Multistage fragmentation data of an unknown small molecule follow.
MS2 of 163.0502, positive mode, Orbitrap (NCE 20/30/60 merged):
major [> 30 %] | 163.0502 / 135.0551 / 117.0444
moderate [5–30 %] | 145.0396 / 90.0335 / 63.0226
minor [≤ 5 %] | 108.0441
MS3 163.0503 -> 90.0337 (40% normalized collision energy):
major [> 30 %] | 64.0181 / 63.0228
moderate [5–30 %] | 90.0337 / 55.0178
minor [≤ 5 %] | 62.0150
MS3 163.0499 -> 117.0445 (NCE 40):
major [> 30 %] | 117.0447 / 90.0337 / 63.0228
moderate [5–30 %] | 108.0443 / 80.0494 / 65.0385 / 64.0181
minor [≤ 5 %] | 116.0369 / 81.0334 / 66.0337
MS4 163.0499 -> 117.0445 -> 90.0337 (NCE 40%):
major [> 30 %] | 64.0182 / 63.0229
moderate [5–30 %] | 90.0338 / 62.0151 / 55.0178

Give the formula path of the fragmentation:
C8H7N2O2+ -(CH2O2)-> C7H5N2+ -(CHN)-> C6H4N+
Adduct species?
[M+H]+
Which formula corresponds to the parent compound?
C8H6N2O2
Which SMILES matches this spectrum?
O=C(O)c1ccc2cc[nH]c2n1
